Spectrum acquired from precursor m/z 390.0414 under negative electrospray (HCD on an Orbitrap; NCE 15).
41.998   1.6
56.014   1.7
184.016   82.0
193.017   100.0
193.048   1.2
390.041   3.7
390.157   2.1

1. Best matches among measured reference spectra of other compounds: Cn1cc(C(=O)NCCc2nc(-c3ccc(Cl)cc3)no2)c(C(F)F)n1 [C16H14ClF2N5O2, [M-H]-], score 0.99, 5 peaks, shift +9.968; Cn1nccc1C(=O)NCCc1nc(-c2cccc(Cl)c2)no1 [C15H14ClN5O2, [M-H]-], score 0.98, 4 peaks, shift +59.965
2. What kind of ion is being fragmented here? [M-H]-
3. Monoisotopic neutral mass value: 391.0490
4. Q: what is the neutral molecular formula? C18H15Cl2N3O3
5. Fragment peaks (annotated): 193.017 C9H6ClN2O-; 184.016 C8H7ClNO2-
6. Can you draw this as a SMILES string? COc1cc(C(=O)NCCc2nc(-c3cccc(Cl)c3)no2)ccc1Cl
